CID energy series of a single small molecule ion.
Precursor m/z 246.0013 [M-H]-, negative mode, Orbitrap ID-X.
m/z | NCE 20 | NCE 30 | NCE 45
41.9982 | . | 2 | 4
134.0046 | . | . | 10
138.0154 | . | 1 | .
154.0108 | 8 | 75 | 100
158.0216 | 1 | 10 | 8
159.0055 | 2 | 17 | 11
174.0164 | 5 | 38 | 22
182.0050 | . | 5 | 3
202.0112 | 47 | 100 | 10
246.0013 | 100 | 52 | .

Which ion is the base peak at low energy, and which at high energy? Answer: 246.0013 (C9H3F3NO4-) and 154.0108 (C7H2F2NO-), respectively.
Q: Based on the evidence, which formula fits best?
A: C9H4F3NO4
Q: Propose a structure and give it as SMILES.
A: c1c(C(F)(F)F)c2cc(C(=O)O)oc2[nH]c1=O
